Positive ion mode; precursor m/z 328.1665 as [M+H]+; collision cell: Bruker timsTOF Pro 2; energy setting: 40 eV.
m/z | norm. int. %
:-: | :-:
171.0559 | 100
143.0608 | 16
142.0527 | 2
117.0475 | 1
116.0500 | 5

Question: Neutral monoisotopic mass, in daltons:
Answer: 327.1583
Question: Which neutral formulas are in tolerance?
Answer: C18H21N3O3 (+2.8 ppm), C13H22ClN7O (+5.5 ppm), C14H27ClFNO4 (-6.2 ppm); 35 CHNOPSFCl formulas within 10 ppm
Question: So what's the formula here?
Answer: C18H21N3O3
Question: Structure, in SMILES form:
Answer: c1cc(C(=O)N2CCCC(CCC(=O)O)C2)ccc1-n1cccn1
